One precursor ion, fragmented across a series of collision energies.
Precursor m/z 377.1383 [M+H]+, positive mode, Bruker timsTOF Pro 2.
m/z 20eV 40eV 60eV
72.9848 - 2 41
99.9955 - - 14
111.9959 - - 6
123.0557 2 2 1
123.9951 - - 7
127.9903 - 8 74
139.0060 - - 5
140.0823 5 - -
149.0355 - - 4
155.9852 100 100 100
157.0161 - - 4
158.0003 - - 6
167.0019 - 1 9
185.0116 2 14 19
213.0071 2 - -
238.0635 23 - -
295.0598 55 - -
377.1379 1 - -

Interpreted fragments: 295.0598 C12H12ClN4O3+, 238.0635 C12H13ClNO2+, 185.0116 C7H6ClN2O2+, 155.9852 C6H3ClNO2+, 127.9903 C5H3ClNO+, 99.9955 C4H3ClN+
State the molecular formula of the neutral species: C18H21ClN4O3
State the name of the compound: 5-chloro-6-(cyclohexyloxy)-N-[(3-cyclopropyl-1,2,4-oxadiazol-5-yl)methyl]pyridine-3-carboxamide
Q: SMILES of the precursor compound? O=C(NCc1nc(C2CC2)no1)c1cnc(OC2CCCCC2)c(Cl)c1
